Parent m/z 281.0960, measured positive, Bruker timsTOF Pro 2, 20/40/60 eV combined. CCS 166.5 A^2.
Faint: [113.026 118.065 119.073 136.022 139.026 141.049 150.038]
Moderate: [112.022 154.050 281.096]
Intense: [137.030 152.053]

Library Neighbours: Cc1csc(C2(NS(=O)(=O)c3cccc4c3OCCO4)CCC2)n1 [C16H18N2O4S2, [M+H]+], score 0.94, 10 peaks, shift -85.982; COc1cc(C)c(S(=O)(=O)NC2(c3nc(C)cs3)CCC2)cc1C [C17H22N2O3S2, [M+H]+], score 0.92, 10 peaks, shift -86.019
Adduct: [M+H]+
Neutral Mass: 280.0882
Formula: C13H16N2O3S
Smiles: Cc1csc(C2(NC(=O)C3CC3C(=O)O)CCC2)n1
